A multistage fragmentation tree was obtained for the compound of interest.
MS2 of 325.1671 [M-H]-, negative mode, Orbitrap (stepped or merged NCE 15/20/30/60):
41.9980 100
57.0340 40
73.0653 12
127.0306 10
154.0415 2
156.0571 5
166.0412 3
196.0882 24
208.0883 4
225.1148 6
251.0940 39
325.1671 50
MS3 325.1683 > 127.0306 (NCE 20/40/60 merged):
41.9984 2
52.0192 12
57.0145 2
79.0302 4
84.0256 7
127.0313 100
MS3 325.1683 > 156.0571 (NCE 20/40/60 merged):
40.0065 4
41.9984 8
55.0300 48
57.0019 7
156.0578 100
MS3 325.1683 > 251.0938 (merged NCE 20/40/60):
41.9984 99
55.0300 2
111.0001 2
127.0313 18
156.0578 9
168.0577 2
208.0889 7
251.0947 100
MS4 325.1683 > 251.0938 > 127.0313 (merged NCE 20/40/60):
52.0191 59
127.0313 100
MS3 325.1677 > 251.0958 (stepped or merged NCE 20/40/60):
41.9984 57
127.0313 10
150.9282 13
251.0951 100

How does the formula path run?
C15H22FN4O3- -(C4H10O)-> C11H12FN4O2-
FORMULA: C15H23FN4O3
SMILES: Cc1nc(N(C)CC2CN(C(=O)OC(C)(C)C)C2)[nH]c(=O)c1F
